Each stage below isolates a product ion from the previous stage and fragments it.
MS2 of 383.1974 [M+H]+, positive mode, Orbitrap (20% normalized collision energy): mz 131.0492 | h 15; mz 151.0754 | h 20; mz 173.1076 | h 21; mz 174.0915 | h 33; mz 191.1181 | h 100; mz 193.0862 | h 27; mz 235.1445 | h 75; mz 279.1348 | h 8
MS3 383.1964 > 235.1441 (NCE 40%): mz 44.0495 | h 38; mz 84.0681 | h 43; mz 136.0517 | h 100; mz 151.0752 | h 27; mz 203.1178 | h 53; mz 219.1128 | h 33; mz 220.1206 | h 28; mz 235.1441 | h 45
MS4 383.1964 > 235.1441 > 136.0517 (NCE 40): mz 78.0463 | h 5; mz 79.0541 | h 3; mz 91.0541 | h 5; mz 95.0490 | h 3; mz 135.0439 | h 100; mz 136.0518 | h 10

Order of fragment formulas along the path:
C22H27N2O4+ -(C9H8O2)-> C13H19N2O2+ -(C5H11N2)-> C8H8O2+
formula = C22H26N2O4
smiles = O(C)c1c(CCC(=O)N2CCNC(=O)CC2c2ccccc2)cccc1OC
